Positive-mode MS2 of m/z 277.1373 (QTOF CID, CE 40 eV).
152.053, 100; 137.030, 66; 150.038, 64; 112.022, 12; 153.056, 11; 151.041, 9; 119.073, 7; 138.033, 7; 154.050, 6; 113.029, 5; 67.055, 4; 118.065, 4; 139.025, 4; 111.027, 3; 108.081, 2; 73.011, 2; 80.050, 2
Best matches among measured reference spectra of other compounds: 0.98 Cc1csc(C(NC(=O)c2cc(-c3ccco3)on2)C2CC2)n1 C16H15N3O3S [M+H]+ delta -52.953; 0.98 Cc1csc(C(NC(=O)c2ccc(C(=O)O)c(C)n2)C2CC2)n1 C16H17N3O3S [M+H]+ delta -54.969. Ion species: [M+H]+. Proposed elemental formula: C15H20N2OS. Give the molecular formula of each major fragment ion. 152.053 C8H10NS+; 150.038 C8H8NS+; 137.030 C7H7NS+; 119.073 C8H9N+; 112.022 C5H6NS+. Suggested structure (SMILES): Cc1csc(C(NC(=O)CC2C=CCC2)C2CC2)n1. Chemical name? 2-(cyclopent-2-en-1-yl)-N-[cyclopropyl(4-methyl-1,3-thiazol-2-yl)methyl]acetamide.
